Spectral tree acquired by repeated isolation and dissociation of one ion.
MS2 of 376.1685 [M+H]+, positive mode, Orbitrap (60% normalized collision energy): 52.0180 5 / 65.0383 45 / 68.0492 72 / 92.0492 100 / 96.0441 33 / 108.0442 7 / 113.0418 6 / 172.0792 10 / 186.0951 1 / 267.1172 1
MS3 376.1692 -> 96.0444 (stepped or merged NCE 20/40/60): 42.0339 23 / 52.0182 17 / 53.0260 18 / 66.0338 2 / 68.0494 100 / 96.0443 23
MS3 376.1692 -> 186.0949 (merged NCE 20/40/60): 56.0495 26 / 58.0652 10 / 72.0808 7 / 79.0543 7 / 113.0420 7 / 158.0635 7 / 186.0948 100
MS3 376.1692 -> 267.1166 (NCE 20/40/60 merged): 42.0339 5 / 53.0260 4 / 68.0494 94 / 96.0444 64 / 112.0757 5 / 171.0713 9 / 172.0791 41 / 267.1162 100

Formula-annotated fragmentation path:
C19H26N3O3S+ -(C14H20N2O2S)-> C5H6NO+
C19H26N3O3S+ -(C6H7NO)-> C13H19N2O2S+
Formula	C19H25N3O3S
Smiles	Cc1nocc1CN1CCOC2(CCS(=O)(=Nc3ccccc3)CC2)C1
